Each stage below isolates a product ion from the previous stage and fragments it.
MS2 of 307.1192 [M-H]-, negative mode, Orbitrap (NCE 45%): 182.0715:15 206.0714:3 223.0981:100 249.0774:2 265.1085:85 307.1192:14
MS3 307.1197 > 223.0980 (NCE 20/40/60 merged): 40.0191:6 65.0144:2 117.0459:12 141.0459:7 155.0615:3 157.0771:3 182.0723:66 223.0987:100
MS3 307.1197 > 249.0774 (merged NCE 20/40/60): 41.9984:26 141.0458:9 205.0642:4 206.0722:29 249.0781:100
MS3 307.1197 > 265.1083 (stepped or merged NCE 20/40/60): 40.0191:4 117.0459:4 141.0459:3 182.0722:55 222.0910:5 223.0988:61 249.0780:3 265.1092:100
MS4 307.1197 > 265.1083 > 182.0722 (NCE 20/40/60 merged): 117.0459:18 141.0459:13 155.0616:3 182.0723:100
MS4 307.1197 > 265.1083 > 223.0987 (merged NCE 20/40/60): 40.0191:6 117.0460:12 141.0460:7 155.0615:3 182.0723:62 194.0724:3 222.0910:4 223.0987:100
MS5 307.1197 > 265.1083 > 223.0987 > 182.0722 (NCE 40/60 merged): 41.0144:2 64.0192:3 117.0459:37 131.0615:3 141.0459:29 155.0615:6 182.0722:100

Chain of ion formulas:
C17H15N4O2- -(C4H4O2)-> C13H11N4-
C17H15N4O2- -(C3H6O)-> C14H9N4O-
C17H15N4O2- -(C2H2O)-> C15H13N4O- -(C2H2O)-> C13H11N4- -(C2H3N)-> C11H8N3-
Q: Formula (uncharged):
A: C17H16N4O2
Q: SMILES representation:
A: c1(-c2nc3ccccc3[nH]2)cc(NC(C)=O)cc(NC(C)=O)c1
